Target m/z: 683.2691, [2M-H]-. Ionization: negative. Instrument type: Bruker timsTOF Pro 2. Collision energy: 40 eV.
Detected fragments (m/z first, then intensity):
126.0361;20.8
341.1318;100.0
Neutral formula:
C19H19FN2O3
Which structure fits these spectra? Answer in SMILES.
CC(=O)N1CC(CCC(=O)Nc2cc(F)ccc2O)c2ccccc21
Identified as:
3-(1-acetyl-2,3-dihydro-1H-indol-3-yl)-N-(5-fluoro-2-hydroxyphenyl)propanamide
